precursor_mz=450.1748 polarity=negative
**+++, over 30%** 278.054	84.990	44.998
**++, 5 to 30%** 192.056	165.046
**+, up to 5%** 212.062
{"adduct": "[M+HCOO]-", "candidate_formulas": "C17H23N7O5 (+1.3 ppm), C20H22F3N5O (-2.6 ppm), C20H28ClN5S (+3.0 ppm), C16H34Cl2FN3OS (-4.4 ppm), C18H30ClFN3O2P (+4.4 ppm); 52 CHNOPSFCl formulas within 5 ppm", "formula": "C20H22F3N5O", "smiles": "CN1CCC(CNc2ccc3ncc(-c4cccc(OC(F)(F)F)c4)n3n2)CC1", "instrument": "Orbitrap ID-X", "collision_energy": "NCE 60"}
